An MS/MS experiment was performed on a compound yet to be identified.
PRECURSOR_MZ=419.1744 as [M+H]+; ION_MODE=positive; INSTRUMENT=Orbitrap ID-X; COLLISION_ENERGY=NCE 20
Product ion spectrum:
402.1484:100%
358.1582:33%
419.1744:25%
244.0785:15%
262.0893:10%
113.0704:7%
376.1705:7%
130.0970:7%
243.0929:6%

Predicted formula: C20H26N4O4S
Structural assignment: CC(C)c1ccc(-c2nc(CC(=O)NC(CCCNC(N)=O)C(=O)O)cs2)cc1
